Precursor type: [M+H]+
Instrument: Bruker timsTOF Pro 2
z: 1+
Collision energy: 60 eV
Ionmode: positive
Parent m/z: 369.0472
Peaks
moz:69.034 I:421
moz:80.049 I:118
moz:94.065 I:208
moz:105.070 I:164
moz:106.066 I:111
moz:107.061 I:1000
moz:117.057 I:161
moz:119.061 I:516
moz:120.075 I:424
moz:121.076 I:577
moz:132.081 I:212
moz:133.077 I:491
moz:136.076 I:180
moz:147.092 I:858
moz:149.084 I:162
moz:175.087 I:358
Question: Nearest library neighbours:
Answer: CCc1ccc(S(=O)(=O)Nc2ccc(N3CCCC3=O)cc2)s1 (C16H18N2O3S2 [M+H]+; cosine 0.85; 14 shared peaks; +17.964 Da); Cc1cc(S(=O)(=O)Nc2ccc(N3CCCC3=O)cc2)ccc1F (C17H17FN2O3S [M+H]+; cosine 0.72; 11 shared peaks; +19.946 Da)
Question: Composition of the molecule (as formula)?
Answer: C16H14ClFN2O3S
Question: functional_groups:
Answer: lactam, aniline nitrogen, sulfonamide, benzene ring, aryl fluoride, aryl chloride
Question: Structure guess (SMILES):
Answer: O=C1CCCN1c1ccc(NS(=O)(=O)c2ccc(F)c(Cl)c2)cc1
